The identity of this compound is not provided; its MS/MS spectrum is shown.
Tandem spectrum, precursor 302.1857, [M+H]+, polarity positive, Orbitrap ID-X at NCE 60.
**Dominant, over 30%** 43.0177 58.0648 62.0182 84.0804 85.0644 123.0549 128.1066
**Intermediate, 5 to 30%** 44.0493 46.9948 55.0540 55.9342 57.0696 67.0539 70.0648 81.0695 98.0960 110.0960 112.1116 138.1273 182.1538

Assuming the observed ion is [M+H]+, M is 302.1857 - 1.0073 = 301.1784 Da.
Searched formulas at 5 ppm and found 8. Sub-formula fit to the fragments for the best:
C17H23N3O2 -2.0 ppm, 85%
C12H23F4N3O +2.3 ppm, 63%
C8H25FN7O2P -2.4 ppm, 63%
C10H20FN9O +3.1 ppm, 85%
C10H23N9S -4.3 ppm, 56%
Coverage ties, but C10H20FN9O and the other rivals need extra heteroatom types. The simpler C17H23N3O2 is right (-2.0 ppm; RDBE 8).
Key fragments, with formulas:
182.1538 C11H20NO+, loss of C6H4N2O
128.1066 C7H14NO+, loss of C10H10N2O
85.0644 C5H9O+, loss of C12H15N3O
84.0804 C5H10N+, loss of C12H14N2O2; tetrahydropyridinium (piperidine type)
67.0539 C5H7+, loss of C12H17N3O2
58.0648 C3H8N+, loss of C14H16N2O2
43.0177 C2H3O+, loss of C15H21N3O
What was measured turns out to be N#Cc1ccnc(OCC2CCCN(CC3CCCO3)C2)c1, i.e. C17H23N3O2.
